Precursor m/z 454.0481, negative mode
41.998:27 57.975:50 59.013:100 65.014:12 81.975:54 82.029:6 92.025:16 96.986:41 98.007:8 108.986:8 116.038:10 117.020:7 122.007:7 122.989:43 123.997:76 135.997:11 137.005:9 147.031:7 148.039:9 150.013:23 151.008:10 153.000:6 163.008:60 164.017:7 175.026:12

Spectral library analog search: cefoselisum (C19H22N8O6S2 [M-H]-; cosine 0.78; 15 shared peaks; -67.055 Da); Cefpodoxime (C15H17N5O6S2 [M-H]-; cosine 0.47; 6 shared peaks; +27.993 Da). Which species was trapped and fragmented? [M-H]-. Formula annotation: C16H17N5O7S2. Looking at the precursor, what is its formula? C16H16N5O7S2-. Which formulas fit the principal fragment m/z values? 163.008 C6H3N4S-, 123.997 C4H2N3S-, 122.989 C4HN3S-, 96.986 C3HN2S-, 81.975 C3NS-, 59.013 C2H3O2-, 57.975 CNS-, 41.998 CNO-. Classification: Lactams / Beta lactams. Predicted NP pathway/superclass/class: Amino acids and Peptides / β-lactams. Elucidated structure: CON=C(C(=O)NC1C(=O)N2C(C(=O)O)=C(COC(C)=O)CSC12)c1csc(N)n1. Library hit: cefotaxime. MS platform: Orbitrap ID-X. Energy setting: NCE 60.
